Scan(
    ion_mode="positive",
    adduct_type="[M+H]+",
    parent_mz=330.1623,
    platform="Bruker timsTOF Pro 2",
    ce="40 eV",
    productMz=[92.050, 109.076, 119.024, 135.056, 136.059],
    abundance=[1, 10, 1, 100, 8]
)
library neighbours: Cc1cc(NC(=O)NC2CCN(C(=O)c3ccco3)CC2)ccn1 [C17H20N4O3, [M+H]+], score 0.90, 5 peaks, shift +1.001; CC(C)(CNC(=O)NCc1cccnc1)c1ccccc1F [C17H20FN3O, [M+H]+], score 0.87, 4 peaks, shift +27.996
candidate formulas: C18H20FN3O2 (+3.2 ppm), C13H21ClFN7 (+5.8 ppm), C8H24FN9S2 (-9.1 ppm); 41 CHNOPSFCl formulas within 10 ppm
formula: C18H20FN3O2
groups: urea, benzene ring, pyridine, aryl fluoride
smiles: Cc1ccc(NC(=O)NCC2CCOC2c2ccc(F)cc2)cn1
name: 3-{[(2R,3S)-2-(4-fluorophenyl)oxolan-3-yl]methyl}-1-(6-methylpyridin-3-yl)urea
